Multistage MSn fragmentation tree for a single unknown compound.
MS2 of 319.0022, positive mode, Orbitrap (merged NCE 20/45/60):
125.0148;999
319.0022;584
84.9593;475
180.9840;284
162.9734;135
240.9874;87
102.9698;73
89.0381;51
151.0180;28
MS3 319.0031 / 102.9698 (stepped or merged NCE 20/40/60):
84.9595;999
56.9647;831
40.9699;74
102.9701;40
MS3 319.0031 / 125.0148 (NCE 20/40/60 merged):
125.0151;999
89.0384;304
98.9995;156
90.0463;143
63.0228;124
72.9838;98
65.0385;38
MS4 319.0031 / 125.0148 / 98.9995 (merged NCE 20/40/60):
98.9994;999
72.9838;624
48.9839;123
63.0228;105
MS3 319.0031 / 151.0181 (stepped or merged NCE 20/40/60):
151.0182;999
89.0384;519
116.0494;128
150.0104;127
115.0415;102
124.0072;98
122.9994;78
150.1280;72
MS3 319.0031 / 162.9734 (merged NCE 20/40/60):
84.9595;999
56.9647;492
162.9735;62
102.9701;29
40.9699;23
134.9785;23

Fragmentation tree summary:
C11H7ClF3N4S+, minus C4HF3N4S gives C7H6Cl+, minus C2H2 gives C5H4Cl+
Adduct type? [M+H]+. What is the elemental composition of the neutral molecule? C11H6ClF3N4S. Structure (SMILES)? FC(F)(F)c1nnc2sc(Cc3ccccc3Cl)nn12.
